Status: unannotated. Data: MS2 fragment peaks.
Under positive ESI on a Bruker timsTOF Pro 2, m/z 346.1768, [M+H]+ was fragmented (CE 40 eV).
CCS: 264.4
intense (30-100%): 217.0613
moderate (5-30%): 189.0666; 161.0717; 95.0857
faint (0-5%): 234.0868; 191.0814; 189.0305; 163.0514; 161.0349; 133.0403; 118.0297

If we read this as [M+H]+, the neutral should be 346.1768 - 1.0073 = 345.1695 Da.
47 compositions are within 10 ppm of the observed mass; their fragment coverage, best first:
C18H23N3O4 +1.9 ppm, 100%
C17H26F2NO2P +7.5 ppm, 97%
C14H27F3NO3P +4.2 ppm, 96%
C16H28NO5P -2.9 ppm, 93%
Assigning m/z 163.0514 as C8H7N2O2+ works for C18H23N3O4; the same peak has no subformula in C17H26F2NO2P.
Fragment-based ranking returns C18H23N3O4; error = +1.9 ppm, RDBE = 9.
Assigned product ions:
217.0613 C11H9N2O3+, loss of C7H15NO
189.0666 C10H9N2O2+, loss of C8H15NO2
161.0717 C9H9N2O+, loss of C9H15NO3
161.0349 C8H5N2O2+, loss of C10H19NO2
95.0857 C7H11+, loss of C11H13N3O4
Confirmed: CCn1c(=O)[nH]c2cc(C(=O)NCC3CCC(C)(C)O3)ccc2c1=O (C18H23N3O4).
